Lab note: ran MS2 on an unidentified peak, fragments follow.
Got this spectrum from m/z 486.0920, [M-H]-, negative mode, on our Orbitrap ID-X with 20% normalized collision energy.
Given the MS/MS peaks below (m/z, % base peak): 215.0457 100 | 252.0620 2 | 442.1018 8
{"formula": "C23H16F3N3O6", "smiles": "c1(=O)c(C(=O)O)cn(-c2ccc3c(c2)oc(=O)n3C)c(=O)n1C1CCc2c1cccc2C(F)(F)F", "name": "Fulacimstat"}
